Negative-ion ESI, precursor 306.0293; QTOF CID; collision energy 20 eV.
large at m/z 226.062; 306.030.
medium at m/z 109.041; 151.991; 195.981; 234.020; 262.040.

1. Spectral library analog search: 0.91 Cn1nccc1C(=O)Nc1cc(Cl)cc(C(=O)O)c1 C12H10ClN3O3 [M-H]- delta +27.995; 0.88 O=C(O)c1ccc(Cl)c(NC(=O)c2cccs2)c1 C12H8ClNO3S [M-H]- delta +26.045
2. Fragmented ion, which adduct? [M-H]-
3. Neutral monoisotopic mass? 307.0360
4. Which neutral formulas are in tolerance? C13H10ClN3O4 (+1.9 ppm), C17H4F3N3 (+2.8 ppm), C11H15ClFN3S2 (-4.6 ppm), C8H11Cl2N7O2 (+4.7 ppm), C12H10F4NO2P (-6.4 ppm); 68 CHNOPSFCl formulas within 10 ppm
5. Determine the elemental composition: C13H10ClN3O4
6. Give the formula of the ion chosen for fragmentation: C13H9ClN3O4-
7. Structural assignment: n1c(C(=O)Nc2cc(Cl)cc(C(=O)O)c2)ccc(=O)n1C
